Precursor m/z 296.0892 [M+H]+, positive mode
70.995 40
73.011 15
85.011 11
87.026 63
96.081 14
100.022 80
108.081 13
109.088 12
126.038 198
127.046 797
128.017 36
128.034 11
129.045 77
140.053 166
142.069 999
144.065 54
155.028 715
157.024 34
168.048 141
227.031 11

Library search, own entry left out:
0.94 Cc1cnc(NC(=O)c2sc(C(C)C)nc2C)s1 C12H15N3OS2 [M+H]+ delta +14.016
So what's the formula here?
C13H17N3OS2
Top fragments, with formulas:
155.028 C6H7N2OS+, 142.069 C7H12NS+, 127.046 C6H9NS+
Give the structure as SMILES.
s1c(C(C)C)nc(C)c1C(=O)Nc1nc(C)c(C)s1
Instrument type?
Bruker timsTOF Pro 2
CE:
40 eV
Collision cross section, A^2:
170.8
